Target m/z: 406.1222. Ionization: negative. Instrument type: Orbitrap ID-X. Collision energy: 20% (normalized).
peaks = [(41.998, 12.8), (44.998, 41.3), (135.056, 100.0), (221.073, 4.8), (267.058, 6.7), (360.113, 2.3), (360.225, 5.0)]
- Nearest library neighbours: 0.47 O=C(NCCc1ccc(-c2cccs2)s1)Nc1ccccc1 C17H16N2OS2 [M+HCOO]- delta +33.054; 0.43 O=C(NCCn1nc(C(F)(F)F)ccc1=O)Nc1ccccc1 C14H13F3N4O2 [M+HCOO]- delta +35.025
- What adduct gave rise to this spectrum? [M+HCOO]-
- Predicted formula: C18H17F2N3O3
- For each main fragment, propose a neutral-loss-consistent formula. 267.058 C15H8FN2O2-; 135.056 C7H7N2O-; 41.998 CNO-
- What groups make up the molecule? lactam; methoxy; urea; benzene ring; aryl fluoride
- Canonical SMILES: COc1cc(F)c(C2CNC(=O)C2NC(=O)Nc2ccccc2)c(F)c1
